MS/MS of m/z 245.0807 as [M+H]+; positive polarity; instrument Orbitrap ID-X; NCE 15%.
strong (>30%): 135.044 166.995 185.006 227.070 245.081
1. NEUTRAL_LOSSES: H2O (water) to 227.070
2. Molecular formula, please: C14H12O4
3. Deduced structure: Oc1cc(O)cc(C=Cc2c(O)cccc2O)c1
4. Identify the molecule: Gnetol
5. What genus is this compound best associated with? Gnetum
